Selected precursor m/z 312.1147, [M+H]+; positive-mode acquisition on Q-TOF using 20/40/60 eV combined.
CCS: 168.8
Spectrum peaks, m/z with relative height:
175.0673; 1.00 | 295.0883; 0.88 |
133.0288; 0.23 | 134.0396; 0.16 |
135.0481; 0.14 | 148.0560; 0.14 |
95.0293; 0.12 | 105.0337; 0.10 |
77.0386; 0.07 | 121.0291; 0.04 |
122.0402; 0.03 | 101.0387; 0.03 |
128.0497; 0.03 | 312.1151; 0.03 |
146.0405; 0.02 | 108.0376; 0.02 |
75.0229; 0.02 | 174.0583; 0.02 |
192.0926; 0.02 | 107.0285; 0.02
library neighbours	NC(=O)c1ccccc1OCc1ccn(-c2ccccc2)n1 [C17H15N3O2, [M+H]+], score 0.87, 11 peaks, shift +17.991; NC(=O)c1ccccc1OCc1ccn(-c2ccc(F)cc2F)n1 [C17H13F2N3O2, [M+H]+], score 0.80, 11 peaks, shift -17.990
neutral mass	311.1070
formula	C17H14FN3O2
fragments	295.0883 C17H12FN2O2+; 175.0673 C10H8FN2+; 133.0288 C8H5O2+; 121.0291 C7H5O2+; 105.0337 C7H5O+; 95.0293 C6H4F+; 77.0386 C6H5+
neutral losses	H3N (ammonia) to 295.0883
diagnostic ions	105.0337 = benzoyl, 77.0386 = phenyl
smiles	NC(=O)c1ccccc1OCc1ccn(-c2cccc(F)c2)n1
